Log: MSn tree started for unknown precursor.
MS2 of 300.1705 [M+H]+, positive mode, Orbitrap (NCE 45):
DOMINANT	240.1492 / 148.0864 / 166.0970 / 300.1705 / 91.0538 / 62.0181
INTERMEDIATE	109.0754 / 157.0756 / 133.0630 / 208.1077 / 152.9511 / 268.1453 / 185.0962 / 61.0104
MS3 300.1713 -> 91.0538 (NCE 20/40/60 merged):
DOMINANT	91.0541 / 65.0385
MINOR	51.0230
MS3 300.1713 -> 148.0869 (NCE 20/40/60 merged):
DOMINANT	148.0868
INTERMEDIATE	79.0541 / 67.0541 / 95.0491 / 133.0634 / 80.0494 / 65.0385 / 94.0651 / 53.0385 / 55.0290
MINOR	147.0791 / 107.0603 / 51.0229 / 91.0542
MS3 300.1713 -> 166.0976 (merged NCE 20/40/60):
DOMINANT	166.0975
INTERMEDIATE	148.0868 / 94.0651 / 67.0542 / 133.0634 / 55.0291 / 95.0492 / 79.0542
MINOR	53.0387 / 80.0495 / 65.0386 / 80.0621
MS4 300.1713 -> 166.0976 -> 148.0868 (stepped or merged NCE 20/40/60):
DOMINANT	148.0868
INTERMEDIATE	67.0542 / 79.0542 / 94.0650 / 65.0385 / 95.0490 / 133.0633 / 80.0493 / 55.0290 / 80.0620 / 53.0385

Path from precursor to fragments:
C17H22N3O2+ -(C10H15N3O2)-> C7H7+
C17H22N3O2+ -(C9H12O2)-> C8H10N3+
C17H22N3O2+ -(C9H10O)-> C8H12N3O+ -(H2O)-> C8H10N3+
formula	C17H21N3O2
smiles	COC(=O)C1CCc2nnc(Cc3ccccc3C)n2CC1
